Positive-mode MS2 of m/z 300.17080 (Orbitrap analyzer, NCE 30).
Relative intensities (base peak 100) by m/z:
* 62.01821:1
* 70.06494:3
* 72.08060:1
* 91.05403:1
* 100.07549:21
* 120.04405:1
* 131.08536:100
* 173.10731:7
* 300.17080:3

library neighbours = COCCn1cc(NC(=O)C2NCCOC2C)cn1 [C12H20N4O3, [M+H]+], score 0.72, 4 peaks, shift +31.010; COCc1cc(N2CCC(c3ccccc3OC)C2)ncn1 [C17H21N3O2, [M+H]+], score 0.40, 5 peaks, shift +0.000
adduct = [M+H]+
formula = C17H21N3O2
fragments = 173.10731 C11H13N2+; 131.08536 C10H11+; 100.07549 C5H10NO+; 70.06494 C4H8N+
diagnostic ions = 100.07549 = methylene-morpholinium
smiles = CN1CCOC(c2nc(Cc3ccc4c(c3)CCC4)no2)C1
